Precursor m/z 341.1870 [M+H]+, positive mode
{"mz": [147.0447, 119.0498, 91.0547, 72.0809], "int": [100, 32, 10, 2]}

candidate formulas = C20H24N2O3 (+3.0 ppm), C18H26F2N2S (+3.7 ppm), C12H28N4O5S (+4.9 ppm), C17H28N2O3S (-6.9 ppm), C10H28N8OS2 (-8.9 ppm); 41 CHNOPSFCl formulas within 10 ppm
formula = C20H24N2O3
fragments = 147.0447 C9H7O2+; 119.0498 C8H7O+; 91.0547 C7H7+
diagnostic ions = 91.0547 = benzyl/tropylium
smiles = Cc1ccc(C(CNC(=O)c2ccc3c(c2)COC3)N2CCCC2)o1
instrument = Bruker timsTOF Pro 2
collision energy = 40 eV
ccs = 187.5
